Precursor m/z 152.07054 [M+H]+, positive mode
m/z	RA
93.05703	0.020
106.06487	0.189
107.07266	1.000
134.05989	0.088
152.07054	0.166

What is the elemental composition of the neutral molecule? C8H9NO2
Losses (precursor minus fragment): H2O (water) to 134.05989; CH2O2 (formic acid (or H2O + CO)) to 106.06487
Give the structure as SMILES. Cc1ncccc1CC(=O)O
Instrument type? Orbitrap ID-X
Which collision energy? 45% (normalized)
